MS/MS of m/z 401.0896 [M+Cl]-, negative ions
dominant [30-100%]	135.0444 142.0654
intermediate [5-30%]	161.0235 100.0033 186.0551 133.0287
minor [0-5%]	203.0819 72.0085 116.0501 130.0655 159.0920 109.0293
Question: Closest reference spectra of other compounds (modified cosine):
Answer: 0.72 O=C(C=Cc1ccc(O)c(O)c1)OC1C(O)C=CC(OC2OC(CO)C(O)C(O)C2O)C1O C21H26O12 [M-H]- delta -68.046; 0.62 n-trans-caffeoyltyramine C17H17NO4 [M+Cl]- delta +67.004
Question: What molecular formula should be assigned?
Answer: C20H18N2O5
Question: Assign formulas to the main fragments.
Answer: 186.0551 C11H8NO2-; 161.0235 C9H5O3-; 142.0654 C10H8N-; 135.0444 C8H7O2-; 100.0033 C3H2NO3-
Question: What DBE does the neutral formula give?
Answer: 13
Question: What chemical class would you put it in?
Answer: Organic acids and derivatives > Carboxylic acids and derivatives
Question: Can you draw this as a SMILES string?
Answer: O=C(C=Cc1ccc(O)c(O)c1)NC(Cc1c[nH]c2ccccc12)C(=O)O
Question: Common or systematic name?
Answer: N-Caffeoyltryptophan
Question: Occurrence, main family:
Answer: Rubiaceae
Question: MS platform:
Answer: Orbitrap ID-X
Question: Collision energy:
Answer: NCE 60
